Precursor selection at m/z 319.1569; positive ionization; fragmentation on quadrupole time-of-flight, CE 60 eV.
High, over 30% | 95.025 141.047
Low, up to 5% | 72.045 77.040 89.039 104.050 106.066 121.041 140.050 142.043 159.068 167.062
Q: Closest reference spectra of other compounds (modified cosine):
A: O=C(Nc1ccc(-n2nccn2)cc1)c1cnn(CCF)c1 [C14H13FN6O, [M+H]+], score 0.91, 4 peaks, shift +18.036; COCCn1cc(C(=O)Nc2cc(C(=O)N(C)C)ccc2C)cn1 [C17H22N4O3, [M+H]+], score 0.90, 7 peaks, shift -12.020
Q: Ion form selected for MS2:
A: [M+H]+
Q: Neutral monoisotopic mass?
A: 318.1492
Q: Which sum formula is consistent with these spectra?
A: C16H19FN4O2
Q: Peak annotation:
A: 141.047 C6H6FN2O+, 95.025 C4H3N2O+, 72.045 C3H6NO+
Q: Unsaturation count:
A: 9
Q: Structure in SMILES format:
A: Cc1ccc(C(=O)N(C)C)cc1NC(=O)c1cnn(CCF)c1
